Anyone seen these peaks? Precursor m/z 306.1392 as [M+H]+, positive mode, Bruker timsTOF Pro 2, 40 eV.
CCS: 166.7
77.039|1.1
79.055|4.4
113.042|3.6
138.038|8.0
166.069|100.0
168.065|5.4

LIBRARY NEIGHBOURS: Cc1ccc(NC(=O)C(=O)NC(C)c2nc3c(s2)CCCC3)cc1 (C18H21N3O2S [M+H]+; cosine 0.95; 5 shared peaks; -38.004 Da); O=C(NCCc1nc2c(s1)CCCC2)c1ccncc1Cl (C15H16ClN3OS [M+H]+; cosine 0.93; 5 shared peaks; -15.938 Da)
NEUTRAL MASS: 305.1310
FORMULA: C14H19N5OS
GROUPS: amide; thiazole
SMILES: CC(NC(=O)CCn1cncn1)c1nc2c(s1)CCCC2
NAME: N-[1-(4,5,6,7-tetrahydro-1,3-benzothiazol-2-yl)ethyl]-3-(1H-1,2,4-triazol-1-yl)propanamide
